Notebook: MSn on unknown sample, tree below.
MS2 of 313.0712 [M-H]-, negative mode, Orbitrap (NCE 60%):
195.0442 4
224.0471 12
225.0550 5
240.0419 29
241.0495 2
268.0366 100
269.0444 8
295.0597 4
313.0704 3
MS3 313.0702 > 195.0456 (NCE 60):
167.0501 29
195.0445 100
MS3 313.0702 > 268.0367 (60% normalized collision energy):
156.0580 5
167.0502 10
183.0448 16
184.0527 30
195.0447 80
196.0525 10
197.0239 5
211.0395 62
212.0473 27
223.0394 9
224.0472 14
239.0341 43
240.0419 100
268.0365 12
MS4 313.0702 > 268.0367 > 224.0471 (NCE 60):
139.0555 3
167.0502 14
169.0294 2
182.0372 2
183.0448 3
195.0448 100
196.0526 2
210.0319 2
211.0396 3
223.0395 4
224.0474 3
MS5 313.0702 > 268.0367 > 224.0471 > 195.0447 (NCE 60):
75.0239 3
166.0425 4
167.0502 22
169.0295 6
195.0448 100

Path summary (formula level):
C17H13O6- -(C4H6O4)-> C13H7O2-
C17H13O6- -(C2H5O)-> C15H8O5- -(CO2)-> C14H8O3- -(CHO)-> C13H7O2-
- Which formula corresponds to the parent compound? C17H14O6
- Translate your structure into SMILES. CC(O)Cc1cc(O)c2c(c1)C(=O)c1cc(O)cc(O)c1C2=O
- Compound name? 1,3,8-trihydroxy-6-[(2S)-2-hydroxypropyl]anthracene-9,10-dione
- Detected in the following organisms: Penicillium restrictum, Penicillium oxalicum, Echinaster echinophorus, Echinaster brasiliensis
